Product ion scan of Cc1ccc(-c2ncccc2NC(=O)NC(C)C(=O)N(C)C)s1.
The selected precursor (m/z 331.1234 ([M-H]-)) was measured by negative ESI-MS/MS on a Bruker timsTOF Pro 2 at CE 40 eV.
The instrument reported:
- Strong (over 30%): 155.0610, 189.0489 [C10H9N2S-]
- Medium (5 to 30%): 131.0614, 174.0240
- Weak (up to 5%): 117.0453, 130.0535, 154.0526
Ion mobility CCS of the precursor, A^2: 191.2
